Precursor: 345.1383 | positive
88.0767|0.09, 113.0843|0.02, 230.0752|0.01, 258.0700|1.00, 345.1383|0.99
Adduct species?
[M+H]+
Q: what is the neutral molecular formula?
C16H22ClFN2O3
NEUTRAL_LOSSES:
C4H9NO (morpholine) to 258.0700
Give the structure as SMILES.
Clc1cccc(F)c1OCC(=O)NCC(C)(C)N1CCOCC1
Which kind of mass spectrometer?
Bruker timsTOF Pro 2
Energy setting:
20 eV
CCS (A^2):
177.3
